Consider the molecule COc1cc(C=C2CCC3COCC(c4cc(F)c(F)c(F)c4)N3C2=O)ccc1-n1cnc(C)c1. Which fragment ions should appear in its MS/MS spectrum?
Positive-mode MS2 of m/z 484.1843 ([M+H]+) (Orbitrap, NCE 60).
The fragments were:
strong (>30%): 83.0601 [C4H7N2+] 188.0943 [C11H12N2O+] 213.1026 [C13H13N2O+] 225.1025 [C14H13N2O+] 226.1104 [C14H14N2O+] 227.1183 [C14H15N2O+] 254.1296
medium (5-30%): 159.0916 [C10H11N2+] 174.0789 [C10H10N2O+] 212.0948 [C13H12N2O+] 214.1100 [C13H14N2O+] 239.1189 241.1338 [C15H17N2O+] 252.1141 253.1303 269.1290 [C16H17N2O2+] 280.1081 [C16H14N3O2+] 281.1175 282.1248 484.1856 [C26H25F3N3O3+]
